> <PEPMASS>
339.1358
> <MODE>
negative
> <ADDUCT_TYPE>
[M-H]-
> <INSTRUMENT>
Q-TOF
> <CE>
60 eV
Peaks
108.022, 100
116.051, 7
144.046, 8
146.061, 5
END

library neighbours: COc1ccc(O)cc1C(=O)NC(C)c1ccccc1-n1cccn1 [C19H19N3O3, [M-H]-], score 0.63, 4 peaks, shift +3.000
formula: C19H20N2O4
fragments: 146.061 C9H8NO-; 144.046 C9H6NO-; 116.051 C8H6N-; 108.022 C6H4O2-
groups: amide; lactam; methoxy; benzene ring
smiles: C1C(=O)Nc2ccccc2C1C(=O)NCCOc1ccc(OC)cc1
